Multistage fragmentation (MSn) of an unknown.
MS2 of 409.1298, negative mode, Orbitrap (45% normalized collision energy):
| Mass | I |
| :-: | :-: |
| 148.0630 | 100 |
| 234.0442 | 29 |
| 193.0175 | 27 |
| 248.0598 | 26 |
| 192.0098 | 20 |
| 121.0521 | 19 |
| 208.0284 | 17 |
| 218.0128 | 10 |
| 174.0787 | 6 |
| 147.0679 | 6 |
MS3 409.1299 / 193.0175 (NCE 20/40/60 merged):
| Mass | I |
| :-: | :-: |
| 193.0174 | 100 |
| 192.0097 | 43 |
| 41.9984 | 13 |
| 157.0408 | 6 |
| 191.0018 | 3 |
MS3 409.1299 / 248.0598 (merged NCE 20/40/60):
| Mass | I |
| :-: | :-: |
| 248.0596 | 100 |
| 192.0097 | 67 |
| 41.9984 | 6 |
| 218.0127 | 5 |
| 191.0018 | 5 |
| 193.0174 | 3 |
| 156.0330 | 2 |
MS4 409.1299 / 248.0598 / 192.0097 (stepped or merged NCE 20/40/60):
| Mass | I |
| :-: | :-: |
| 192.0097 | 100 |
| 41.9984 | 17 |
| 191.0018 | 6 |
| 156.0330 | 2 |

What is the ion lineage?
C19H18ClN8O-, minus C10H12N6 gives C9H6ClN2O-
C19H18ClN8O-, minus C7H7N5 gives C12H11ClN3O-, minus C3H6N gives C9H5ClN2O-
Question: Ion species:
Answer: [M-H]-
Question: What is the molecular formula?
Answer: C19H19ClN8O
Question: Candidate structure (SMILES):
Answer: Cc1nc2cncc(N3CCN(Cc4nc5ccc(Cl)cc5c(=O)[nH]4)CC3)n2n1
